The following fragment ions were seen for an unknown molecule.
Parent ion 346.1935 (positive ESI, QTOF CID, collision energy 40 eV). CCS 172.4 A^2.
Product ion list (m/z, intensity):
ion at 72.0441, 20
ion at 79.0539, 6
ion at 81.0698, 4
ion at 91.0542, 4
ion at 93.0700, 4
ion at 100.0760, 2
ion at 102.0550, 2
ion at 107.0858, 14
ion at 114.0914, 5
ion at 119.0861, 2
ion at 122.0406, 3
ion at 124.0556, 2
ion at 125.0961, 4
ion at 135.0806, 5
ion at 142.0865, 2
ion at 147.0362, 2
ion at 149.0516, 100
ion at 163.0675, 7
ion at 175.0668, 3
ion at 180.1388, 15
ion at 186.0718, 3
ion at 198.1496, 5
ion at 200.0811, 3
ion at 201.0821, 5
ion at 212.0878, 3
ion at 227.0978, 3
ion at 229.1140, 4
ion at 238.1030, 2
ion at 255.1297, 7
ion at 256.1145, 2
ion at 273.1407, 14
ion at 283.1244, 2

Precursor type [M+H]+; M(neutral) = 346.1935 - 1.0073 = 345.1862 Da.
Taking C19H24FN3O2 from the 39 candidates at 10 ppm (+2.8 ppm error, RDBE 9).
Breaking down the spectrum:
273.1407 C16H18FN2O+, loss of C3H7NO
255.1297 C16H16FN2+, loss of C3H9NO2
180.1388 C11H18NO+, loss of C8H7FN2O
163.0675 C9H8FN2+, loss of C10H17NO2
149.0516 C8H6FN2+, loss of C11H19NO2
107.0858 C8H11+, loss of C11H14FN3O2
72.0441 C3H6NO+, loss of C16H19FN2O
Fragment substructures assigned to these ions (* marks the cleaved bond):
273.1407 *C1CCC(C2CCN(c3cccc(F)c3C#N)CC2)O1
72.0441 *C(=O)N(C)C
Solution: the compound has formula C19H24FN3O2 and SMILES CN(C)C(=O)C1CCC(C2CCN(c3cccc(F)c3C#N)CC2)O1.
